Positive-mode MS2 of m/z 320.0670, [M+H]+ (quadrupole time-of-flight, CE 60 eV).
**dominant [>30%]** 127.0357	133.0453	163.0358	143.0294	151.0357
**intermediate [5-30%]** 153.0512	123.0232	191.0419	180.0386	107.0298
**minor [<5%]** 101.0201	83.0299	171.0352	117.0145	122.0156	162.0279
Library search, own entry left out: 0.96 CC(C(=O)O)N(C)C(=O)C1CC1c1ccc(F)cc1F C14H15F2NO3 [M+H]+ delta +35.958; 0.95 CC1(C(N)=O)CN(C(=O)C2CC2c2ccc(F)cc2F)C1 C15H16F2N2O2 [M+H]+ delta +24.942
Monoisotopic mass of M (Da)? 319.0591
Formula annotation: C15H11F2N3OS
Peak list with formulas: 191.0419 C10H5F2N2+; 153.0512 C9H7F2+; 151.0357 C9H5F2+; 133.0453 C9H6F+; 127.0357 C7H5F2+
Annotation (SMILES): Cc1nc(-c2noc(C3CC3c3ccc(F)cc3F)n2)cs1
